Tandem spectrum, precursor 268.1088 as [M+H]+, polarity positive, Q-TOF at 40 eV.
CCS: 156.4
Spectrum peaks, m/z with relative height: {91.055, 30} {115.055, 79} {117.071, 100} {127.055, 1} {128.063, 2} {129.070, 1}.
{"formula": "C15H13N3O2", "smiles": "c1ccc(C2(c3nc(Cc4ccon4)no3)CC2)cc1"}
